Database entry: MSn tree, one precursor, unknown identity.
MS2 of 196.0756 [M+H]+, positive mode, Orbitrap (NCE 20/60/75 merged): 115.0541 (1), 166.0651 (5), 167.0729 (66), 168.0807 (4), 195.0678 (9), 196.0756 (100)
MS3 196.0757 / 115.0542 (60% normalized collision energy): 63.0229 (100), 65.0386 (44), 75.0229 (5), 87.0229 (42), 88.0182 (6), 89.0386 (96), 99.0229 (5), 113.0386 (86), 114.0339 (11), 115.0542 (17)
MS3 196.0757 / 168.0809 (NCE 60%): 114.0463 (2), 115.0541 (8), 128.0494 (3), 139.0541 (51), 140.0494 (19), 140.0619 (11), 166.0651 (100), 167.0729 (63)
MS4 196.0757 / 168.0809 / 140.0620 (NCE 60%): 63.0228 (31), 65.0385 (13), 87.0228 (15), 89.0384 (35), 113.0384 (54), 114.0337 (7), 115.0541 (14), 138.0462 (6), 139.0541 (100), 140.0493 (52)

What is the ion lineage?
C13H10NO+, minus CO gives C12H10N+, minus CH2N gives C11H8+
Formula: C13H9NO
Np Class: Alkaloids > Anthranilic acid alkaloids > Acridone alkaloids
Name: acridone
Smiles: c1(=O)c2ccccc2[nH]c2ccccc12
Reported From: Thamnosma montana
